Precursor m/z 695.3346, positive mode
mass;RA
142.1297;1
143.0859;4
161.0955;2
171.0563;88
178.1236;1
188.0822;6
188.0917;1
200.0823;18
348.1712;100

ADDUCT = [2M+H]+
FORMULA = C21H21N3O2
FRAGMENTS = 348.1712 C21H22N3O2+, 200.0823 C11H10N3O+, 171.0563 C10H7N2O+
SMILES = O=C(NCC1CCOC1c1ccccc1)c1c[nH]nc1-c1ccccc1
INSTRUMENT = Bruker timsTOF Pro 2
COLLISION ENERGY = stepped 20/40/60 eV
CCS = 260.0
